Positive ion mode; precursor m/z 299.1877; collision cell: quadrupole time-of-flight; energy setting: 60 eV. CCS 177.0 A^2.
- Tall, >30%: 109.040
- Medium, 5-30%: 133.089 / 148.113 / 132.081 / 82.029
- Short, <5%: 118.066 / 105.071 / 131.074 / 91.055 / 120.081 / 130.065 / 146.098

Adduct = [M+H-H2O]+
Formula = C17H24N4O2
Smiles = Cc1cccc2[nH]c(CNC(=O)N3CCCC3C(C)(C)O)nc12
